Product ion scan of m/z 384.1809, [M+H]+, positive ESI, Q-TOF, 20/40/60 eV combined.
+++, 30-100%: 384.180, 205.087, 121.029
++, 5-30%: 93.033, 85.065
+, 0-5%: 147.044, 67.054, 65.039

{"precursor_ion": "C22H26NO5+", "formula": "C22H25NO5", "groups": "amide; benzene ring", "smiles": "CN(CC1COc2ccccc2O1)C(=O)c1ccc(OCC2CCCO2)cc1"}
